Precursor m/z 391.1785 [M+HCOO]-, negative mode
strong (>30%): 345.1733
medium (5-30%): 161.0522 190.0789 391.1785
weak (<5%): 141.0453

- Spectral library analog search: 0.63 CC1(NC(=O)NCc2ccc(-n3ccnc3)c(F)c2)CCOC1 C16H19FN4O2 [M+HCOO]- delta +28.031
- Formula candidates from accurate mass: C18H23FN4O2 (-0.6 ppm), C9H25F2N8O2P (-0.9 ppm), C13H26F4N4S (-3.3 ppm), C10H22N10O4 (-6.5 ppm), C10H24F2N6O5 (+7.7 ppm); 43 CHNOPSFCl formulas within 10 ppm
- Write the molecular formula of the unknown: C18H23FN4O2
- Which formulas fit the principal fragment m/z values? 345.1733 C18H22FN4O2-; 190.0789 C10H9FN3-; 161.0522 C9H6FN2-; 141.0453 C9H5N2-
- What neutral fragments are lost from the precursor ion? CH2O2 (formic acid from the adduct) to 345.1733
- Give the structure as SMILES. O=C(NCc1ccc(-n2ccnc2)c(F)c1)NC1CCC(CO)CC1
- MS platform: Bruker timsTOF Pro 2
- Energy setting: 20/40/60 eV combined
- CCS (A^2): 203.6
